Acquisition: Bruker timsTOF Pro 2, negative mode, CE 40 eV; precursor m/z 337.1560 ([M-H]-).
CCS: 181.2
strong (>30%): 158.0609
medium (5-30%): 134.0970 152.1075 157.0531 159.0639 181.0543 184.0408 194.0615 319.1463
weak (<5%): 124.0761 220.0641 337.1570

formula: C20H22N2O3
smiles: c1(CCC(=O)Nc2cccc3ccc(O)cc23)ncc(C(C)(C)C)o1
name: 3-(5-tert-butyl-1,3-oxazol-2-yl)-N-(7-hydroxynaphthalen-1-yl)propanamide
